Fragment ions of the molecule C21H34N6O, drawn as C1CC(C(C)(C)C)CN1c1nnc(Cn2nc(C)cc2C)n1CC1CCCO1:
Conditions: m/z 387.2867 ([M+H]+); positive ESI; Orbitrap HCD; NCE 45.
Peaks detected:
43.0179=0.185 57.0699=0.058 67.0542=0.083 83.0493=0.021 85.0647=0.226 96.0809=0.091 97.0760=0.302 126.1276=0.028 138.1277=0.048 150.0904=0.026 153.1389=0.040 181.1338=0.261 195.1610=0.024 207.1607=1.000 209.1764=0.053 225.1715=0.083 235.1558=0.027 291.2183=0.110 303.2297=0.253 387.2873=0.073
